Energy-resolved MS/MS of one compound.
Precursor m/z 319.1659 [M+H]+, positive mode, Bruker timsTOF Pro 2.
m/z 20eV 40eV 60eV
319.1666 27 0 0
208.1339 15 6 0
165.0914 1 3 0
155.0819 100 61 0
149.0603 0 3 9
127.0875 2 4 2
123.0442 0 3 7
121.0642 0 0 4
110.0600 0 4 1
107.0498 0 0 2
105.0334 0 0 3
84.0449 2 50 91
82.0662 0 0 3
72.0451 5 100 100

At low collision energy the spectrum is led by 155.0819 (C7H11N2O2+); at high energy, 72.0451 (C3H6NO+) takes over.
1. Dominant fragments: 208.1339 C12H18NO2+, 155.0819 C7H11N2O2+, 84.0449 C4H6NO+, 72.0451 C3H6NO+
2. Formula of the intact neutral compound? C17H22N2O4
3. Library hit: N-{2-[(2,2-dimethyl-2,3-dihydro-1-benzofuran-7-yl)oxy]ethyl}-5-oxopyrrolidine-2-carboxamide
4. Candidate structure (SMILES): CC1(C)Cc2cccc(OCCNC(=O)C3CCC(=O)N3)c2O1
